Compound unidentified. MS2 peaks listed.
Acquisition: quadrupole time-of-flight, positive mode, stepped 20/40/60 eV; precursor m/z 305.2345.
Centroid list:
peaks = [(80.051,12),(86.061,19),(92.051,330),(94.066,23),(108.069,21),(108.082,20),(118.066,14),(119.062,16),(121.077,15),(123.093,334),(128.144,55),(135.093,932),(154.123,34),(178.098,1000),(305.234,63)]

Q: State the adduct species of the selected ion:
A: [M+H]+
Q: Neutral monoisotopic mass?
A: 304.2263
Q: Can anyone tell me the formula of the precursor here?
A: C17H29N4O+
Q: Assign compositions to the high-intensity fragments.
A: 178.098 C9H12N3O+; 154.123 C9H16NO+; 135.093 C8H11N2+; 128.144 C8H18N+; 123.093 C7H11N2+; 92.051 C6H6N+
Q: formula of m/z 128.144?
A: C8H18N+
Q: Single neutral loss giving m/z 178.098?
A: C8H17N
Q: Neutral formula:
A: C17H28N4O
Q: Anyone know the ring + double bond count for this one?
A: 6
Q: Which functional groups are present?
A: aniline nitrogen; urea; pyridine
Q: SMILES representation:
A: CC(C)N(CC1CCC1)C(=O)NCc1cccnc1N(C)C
